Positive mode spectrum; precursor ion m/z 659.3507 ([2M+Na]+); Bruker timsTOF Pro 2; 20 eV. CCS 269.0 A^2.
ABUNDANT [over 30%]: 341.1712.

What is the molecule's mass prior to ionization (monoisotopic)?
318.1804
What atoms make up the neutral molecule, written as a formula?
C15H22N6O2
